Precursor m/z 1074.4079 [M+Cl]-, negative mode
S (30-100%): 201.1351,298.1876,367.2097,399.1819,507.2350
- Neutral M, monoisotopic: 1039.4368
- Molecular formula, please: C46H65N13O11S2
- Parent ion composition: C46H65ClN13O11S2-
- Top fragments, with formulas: 201.1351 C8H17N4O2-
- SMILES: NCCCCC(NC(=O)C1CCCN1C(=O)C1CSSCC(N)C(=O)NC(Cc2ccccc2)C(=O)NC(Cc2ccccc2)C(=O)NC(CCC(N)=O)C(=O)NC(CC(N)=O)C(=O)N1)C(=O)NCC(N)=O
- Can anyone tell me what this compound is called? Felypressin
- Which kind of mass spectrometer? Orbitrap ID-X
- Energy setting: 30% (normalized)
